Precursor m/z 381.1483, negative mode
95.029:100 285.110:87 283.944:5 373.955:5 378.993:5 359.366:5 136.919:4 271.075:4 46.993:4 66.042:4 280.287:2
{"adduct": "[M-H]-", "formula": "C19H19FN6O2", "fragments": "285.110 C13H13N6O2-, 95.029 C6H4F-", "rdbe": "13", "groups": "amide, benzene ring, aryl fluoride", "smiles": "Cc1ccc(C(=O)NC(C)c2nnnn2C)cc1NC(=O)c1ccccc1F", "instrument": "Bruker timsTOF Pro 2", "collision_energy": "40 eV", "ccs": "214.6"}
